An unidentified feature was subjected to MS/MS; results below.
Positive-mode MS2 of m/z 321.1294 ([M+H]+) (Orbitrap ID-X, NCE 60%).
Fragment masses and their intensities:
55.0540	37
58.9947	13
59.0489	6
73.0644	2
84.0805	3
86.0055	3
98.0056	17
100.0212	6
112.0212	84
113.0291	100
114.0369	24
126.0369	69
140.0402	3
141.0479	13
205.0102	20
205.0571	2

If [M+H]+ is correct, the neutral compound is 321.1294 - 1.0073 = 320.1221 Da.
The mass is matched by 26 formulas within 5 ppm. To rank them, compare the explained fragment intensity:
C13H24N2O3S2 -2.2 ppm, 99%
C11H18F2N6OS -3.0 ppm, 99%
C13H21FN2O4S +4.7 ppm, 95%
C14H17FN6S +0.6 ppm, 92%
Rather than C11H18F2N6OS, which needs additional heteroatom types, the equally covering C13H24N2O3S2 is selected (-2.2 ppm, RDBE 3).
Fragment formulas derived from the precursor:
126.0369 C6H8NS+, loss of C7H17NO3S
114.0369 C5H8NS+, loss of C8H17NO3S
113.0291 C5H7NS+, loss of C8H18NO3S
112.0212 C5H6NS+, loss of C8H19NO3S
55.0540 C4H7+, loss of C9H18N2O3S2
Fragment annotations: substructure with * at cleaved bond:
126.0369 *CC(C)c1nccs1
114.0369 *C(C)c1nccs1
113.0291 *C(C)c1nccs1
112.0212 *C(C)c1nccs1
Spectrum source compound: CC(C)OC(C)(C)CS(=O)(=O)NCC(C)c1nccs1, C13H24N2O3S2.
